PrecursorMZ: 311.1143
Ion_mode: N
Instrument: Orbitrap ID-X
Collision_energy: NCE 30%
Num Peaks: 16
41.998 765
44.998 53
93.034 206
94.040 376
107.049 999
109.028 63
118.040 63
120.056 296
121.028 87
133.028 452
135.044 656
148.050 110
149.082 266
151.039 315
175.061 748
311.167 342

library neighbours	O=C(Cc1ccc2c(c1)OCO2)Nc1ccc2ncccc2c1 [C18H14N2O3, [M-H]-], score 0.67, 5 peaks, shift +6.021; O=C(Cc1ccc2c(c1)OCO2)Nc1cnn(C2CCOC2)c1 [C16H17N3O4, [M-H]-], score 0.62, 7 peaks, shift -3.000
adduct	[M-H]-
formula	C16H16N4O3
fragments	175.061 C8H7N4O-, 107.049 C7H7O-, 41.998 CNO-
smiles	c12ccc(CC(=O)N3CC(Nc4ccncn4)C3)cc1OCO2
